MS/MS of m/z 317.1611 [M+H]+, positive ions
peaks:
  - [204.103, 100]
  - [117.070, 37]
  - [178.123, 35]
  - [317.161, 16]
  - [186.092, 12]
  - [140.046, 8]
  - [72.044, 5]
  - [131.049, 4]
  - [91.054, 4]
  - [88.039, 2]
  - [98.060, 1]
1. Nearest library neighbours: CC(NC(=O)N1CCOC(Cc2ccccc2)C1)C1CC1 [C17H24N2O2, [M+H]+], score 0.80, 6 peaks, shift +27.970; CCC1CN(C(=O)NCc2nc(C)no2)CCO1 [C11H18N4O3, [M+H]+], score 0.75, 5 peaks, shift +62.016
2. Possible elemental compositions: C16H20N4O3 (+0.9 ppm), C9H20N10OS (-1.3 ppm), C11H23F3N4OS (-2.0 ppm), C14H25N2O4P (-4.3 ppm), C9H17FN10O2 (+5.8 ppm); 37 CHNOPSFCl formulas within 10 ppm
3. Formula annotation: C16H20N4O3
4. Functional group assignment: urea; benzene ring; morpholine
5. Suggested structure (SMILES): Cc1noc(CNC(=O)N2CCOC(Cc3ccccc3)C2)n1
6. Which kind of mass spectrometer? Bruker timsTOF Pro 2
7. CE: 20 eV
8. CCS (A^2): 171.0
